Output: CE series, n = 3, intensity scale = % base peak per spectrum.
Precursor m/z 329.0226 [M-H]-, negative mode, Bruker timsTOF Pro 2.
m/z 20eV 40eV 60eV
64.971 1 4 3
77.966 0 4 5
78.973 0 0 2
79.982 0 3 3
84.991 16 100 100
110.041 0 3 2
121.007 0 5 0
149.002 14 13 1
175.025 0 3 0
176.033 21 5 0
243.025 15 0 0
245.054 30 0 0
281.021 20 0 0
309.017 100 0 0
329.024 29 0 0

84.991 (CF3O-) becomes the base peak at high energy, while 309.017 (C10H8F3N2O4S-) holds that role at low energy.
Chemical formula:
C10H10F4N2O4S
Resolved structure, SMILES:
CC(NS(=O)(=O)c1c(F)cccc1OC(F)(F)F)C(N)=O
